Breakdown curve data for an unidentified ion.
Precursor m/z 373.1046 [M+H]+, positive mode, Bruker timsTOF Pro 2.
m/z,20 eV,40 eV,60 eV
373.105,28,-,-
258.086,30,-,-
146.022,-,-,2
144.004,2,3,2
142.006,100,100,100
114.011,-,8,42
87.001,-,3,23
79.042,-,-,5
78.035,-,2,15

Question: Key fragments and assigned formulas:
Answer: 142.006 C6H5ClNO+
Question: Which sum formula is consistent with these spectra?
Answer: C16H16ClF3N4O
Question: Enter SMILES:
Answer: Cn1cc(Cl)cc1C(=O)N1CCN(c2ccc(C(F)(F)F)cn2)CC1
